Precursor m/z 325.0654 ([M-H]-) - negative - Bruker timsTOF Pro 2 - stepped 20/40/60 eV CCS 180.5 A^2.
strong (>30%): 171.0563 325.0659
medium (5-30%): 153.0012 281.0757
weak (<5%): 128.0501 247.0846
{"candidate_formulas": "C17H14N2O3S (+0.5 ppm), C14H18ClF3OS (+2.4 ppm), C9H18N4O5S2 (+2.5 ppm), C14H21ClF2S2 (-4.4 ppm); 87 CHNOPSFCl formulas within 10 ppm", "formula": "C17H14N2O3S", "smiles": "O=C(O)CC(NC(=O)c1ccc2ncccc2c1)c1cccs1"}
